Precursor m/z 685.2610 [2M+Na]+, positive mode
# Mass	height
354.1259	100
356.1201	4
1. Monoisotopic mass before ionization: 331.1354
2. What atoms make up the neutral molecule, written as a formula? C17H21N3O2S
3. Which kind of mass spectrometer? Bruker timsTOF Pro 2
4. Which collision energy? 20 eV
5. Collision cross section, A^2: 250.9
